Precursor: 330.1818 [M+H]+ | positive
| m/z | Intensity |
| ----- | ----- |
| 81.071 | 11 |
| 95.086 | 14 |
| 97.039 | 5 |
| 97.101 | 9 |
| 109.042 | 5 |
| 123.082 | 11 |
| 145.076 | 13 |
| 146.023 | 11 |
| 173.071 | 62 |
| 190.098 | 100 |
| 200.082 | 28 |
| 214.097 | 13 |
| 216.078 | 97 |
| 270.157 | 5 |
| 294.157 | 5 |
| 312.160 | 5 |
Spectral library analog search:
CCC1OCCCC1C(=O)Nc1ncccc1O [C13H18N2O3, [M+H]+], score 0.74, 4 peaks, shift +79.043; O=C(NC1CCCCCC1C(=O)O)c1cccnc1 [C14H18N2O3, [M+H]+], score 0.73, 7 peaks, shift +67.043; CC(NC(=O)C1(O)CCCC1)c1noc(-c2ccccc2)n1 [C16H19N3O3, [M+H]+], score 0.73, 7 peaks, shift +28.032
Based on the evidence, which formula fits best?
C18H23N3O3
Report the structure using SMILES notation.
Cc1c[nH]c(=O)n1-c1cccc(NC(=O)CC2(O)CCCCC2)c1
MS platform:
Bruker timsTOF Pro 2
Energy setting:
40 eV
Collision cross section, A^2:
182.3
